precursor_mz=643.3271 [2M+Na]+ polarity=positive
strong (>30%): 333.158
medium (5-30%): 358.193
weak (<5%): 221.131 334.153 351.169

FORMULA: C19H22N2O2
FRAGMENTS: 333.158 C19H22N2NaO2+
SMILES: CCN(C(=O)c1cccc(CO)c1)C1CCCc2cccnc21
NAME: N-ethyl-3-(hydroxymethyl)-N-(5,6,7,8-tetrahydroquinolin-8-yl)benzamide
INSTRUMENT: Bruker timsTOF Pro 2
COLLISION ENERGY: stepped 20/40/60 eV
CCS: 250.8
